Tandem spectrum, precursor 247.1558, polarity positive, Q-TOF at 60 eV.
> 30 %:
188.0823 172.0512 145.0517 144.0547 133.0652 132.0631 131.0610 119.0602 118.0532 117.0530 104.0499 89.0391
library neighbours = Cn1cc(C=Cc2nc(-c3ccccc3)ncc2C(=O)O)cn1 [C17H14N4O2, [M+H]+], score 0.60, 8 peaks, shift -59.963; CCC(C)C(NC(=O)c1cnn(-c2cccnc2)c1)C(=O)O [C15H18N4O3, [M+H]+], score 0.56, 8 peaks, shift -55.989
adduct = [M+H]+
neutral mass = 246.1481
candidate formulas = C13H18N4O (+1.9 ppm), C10H19FN4O2 (-2.8 ppm), C13H26S2 (+3.8 ppm), C11H23N2O2P (-4.8 ppm), C12H22O5 (+7.3 ppm); 7 CHNOPSFCl formulas within 10 ppm
formula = C13H18N4O
precursor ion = C13H19N4O+
fragments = 188.0823 C10H10N3O+, 144.0547 C8H6N3+, 104.0499 C7H6N+
smiles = CC(C)Oc1cncc(-c2cnn(C)c2CN)c1
